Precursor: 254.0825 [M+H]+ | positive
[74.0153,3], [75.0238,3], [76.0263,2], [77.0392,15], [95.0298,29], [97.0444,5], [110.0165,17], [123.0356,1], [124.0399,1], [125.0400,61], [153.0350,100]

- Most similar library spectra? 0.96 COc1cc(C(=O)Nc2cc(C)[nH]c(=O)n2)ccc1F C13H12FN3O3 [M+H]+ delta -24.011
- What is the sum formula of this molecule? C12H12FNO4
- Assign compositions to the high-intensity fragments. 153.0350 C8H6FO2+; 125.0400 C7H6FO+; 95.0298 C6H4F+
- Calc. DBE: 7
- Structure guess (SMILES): COc1cc(C(=O)NC2(C(=O)O)CC2)ccc1F
- Instrument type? Bruker timsTOF Pro 2
- Which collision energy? 40 eV
- Collision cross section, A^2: 152.5
